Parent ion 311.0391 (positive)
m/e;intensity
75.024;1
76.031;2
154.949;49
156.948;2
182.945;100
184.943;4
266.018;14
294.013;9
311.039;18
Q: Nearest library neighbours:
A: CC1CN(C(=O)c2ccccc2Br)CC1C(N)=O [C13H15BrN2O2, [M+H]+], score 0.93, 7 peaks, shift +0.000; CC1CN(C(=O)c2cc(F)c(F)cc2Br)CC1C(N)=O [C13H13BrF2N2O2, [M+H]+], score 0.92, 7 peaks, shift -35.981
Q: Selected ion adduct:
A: [M+H]+
Q: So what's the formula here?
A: C13H15BrN2O2
Q: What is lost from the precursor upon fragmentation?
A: H3N (ammonia) to 294.013; CH3NO (formamide (or NH3 + CO)) to 266.018
Q: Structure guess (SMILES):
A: NC(=O)C1CCN(C(=O)c2ccccc2Br)CC1
Q: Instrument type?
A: Bruker timsTOF Pro 2
Q: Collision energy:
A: 20/40/60 eV combined
Q: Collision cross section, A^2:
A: 156.5
